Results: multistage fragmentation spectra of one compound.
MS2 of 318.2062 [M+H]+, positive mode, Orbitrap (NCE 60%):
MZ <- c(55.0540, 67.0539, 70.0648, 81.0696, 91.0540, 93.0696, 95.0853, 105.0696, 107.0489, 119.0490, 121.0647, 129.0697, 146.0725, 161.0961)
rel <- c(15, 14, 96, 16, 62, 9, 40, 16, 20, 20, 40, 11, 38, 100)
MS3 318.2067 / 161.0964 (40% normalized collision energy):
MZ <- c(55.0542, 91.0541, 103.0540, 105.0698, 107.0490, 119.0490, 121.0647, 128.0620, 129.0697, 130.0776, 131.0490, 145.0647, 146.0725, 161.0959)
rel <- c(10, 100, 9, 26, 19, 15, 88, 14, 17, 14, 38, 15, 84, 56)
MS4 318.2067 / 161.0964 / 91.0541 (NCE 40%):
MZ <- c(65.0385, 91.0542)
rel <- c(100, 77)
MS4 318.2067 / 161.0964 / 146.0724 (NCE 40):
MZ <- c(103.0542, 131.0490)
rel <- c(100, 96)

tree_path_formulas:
C19H28NO3+, minus C8H15NO2 gives C11H13O+, minus C4H6O gives C7H7+
C19H28NO3+, minus C8H15NO2 gives C11H13O+, minus CH3 gives C10H10O+
1. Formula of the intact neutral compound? C19H27NO3
2. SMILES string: COc1ccccc1C1CCCN1C(=O)CC1(O)CCCCC1
